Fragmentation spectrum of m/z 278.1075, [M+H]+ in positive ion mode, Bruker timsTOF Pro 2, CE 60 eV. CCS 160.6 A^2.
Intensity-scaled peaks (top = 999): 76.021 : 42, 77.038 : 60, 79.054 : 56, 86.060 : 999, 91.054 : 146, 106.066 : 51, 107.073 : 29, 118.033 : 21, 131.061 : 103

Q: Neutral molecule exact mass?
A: 277.0997
Q: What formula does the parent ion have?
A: C12H16N5OS+
Q: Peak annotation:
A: 91.054 C7H7+; 86.060 C4H8NO+; 77.038 C6H5+
Q: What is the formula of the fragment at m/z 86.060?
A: C4H8NO+
Q: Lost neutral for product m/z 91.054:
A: C5H9N5OS
Q: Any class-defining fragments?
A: 77.038 = phenyl
Q: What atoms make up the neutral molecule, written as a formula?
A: C12H15N5OS
Q: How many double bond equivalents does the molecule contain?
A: 8
Q: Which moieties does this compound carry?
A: amide; thioether; benzene ring
Q: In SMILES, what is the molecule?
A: C(CSc1nnnn1-c1ccc(C)cc1)NC(C)=O
Q: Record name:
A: N-(2-{[1-(4-methylphenyl)-1H-1,2,3,4-tetrazol-5-yl]sulfanyl}ethyl)acetamide
